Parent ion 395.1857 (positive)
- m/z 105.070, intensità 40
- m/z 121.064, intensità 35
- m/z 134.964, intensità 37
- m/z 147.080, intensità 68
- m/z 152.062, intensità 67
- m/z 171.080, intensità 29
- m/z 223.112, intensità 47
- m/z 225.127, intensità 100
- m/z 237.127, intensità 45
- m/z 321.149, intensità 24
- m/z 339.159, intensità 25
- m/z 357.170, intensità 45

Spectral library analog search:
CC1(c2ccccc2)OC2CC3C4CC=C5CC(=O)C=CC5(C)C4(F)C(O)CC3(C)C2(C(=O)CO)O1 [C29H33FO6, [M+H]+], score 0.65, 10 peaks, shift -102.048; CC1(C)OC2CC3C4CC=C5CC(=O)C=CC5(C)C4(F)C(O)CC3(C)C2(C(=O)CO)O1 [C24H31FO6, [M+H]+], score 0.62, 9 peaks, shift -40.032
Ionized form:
[M+H]+
What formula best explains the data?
C21H27FO6
Class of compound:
Lipids and lipid-like molecules > Steroids and steroid derivatives > Hydroxysteroids
Which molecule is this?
triamcinolone
Any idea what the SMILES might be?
O=C1C=CC2(C)C(=C1)CCC1C3CC(O)C(O)(C(=O)CO)C3(C)CC(O)C12F
Instrument:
Orbitrap ID-X, MSn scans merged into one pseudo-MS2
Collision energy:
stepped or merged NCE 20/30/40/60
